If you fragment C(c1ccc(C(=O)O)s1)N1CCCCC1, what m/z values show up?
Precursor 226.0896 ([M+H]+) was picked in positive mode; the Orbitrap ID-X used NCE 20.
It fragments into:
big peaks at m/z 141.0002, 226.0897.
mid-size peaks at m/z 84.0804, 97.0103.
